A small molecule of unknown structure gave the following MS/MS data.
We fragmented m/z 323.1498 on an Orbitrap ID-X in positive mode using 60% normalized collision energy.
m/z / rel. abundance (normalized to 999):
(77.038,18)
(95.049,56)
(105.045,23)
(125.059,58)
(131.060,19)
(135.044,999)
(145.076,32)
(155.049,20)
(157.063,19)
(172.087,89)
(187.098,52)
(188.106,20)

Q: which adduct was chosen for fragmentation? [M+H]+. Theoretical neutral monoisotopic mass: 322.1430. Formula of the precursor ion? C18H19N4O2+. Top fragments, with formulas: 187.098 C10H11N4+, 172.087 C10H10N3+, 135.044 C8H7O2+, 95.049 C6H7O+. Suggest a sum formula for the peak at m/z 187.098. C10H11N4+. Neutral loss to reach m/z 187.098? C8H8O2. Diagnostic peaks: 135.044 = methylenedioxybenzyl or methoxybenzoyl. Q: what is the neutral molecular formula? C18H18N4O2. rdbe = 12. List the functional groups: amide; methoxy; benzene ring; pyridine; pyrazole. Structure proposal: COc1ccc(C(=O)NCc2cncc(-c3cnn(C)c3)c2)cc1.
